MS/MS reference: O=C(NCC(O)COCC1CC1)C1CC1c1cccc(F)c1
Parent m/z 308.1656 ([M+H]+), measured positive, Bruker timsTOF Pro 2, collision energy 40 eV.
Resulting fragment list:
145.0452 1.00
135.0611 0.92
163.0560 0.83
115.0551 0.22
133.0447 0.13
173.0513 0.12
92.0710 0.12
109.0454 0.11
74.0602 0.04
236.1093 0.03
125.0383 0.03
162.0726 0.02
